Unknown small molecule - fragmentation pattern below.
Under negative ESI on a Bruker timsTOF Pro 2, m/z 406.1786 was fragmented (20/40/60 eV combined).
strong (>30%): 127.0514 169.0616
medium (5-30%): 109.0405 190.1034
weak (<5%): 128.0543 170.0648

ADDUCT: [M+HCOO]-
NEUTRAL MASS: 361.1802
PRECURSOR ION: C20H25FN3O5-
FORMULA: C19H24FN3O3
SMILES: CC(=O)NC(CCC(N)=O)C(=O)N1CC2(CCCC2)c2c(F)cccc21
